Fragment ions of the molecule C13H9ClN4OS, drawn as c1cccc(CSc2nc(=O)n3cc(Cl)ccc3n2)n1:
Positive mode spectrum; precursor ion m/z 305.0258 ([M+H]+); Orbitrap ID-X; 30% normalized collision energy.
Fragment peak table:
mz,intensity,formula
262.020,999,
185.988,732,C6H5ClN3S+
124.021,556,C6H6NS+
305.026,243,C13H10ClN4OS+
120.044,198,
277.031,183,C12H10ClN4S+
110.060,146,
203.037,132,
152.016,124,
122.006,112,C6H4NS+
287.999,110,C13H7ClN3OS+
260.004,62,
129.021,48,
229.040,44,
151.032,37,
155.000,33,
272.046,27,
245.058,27,
244.051,23,
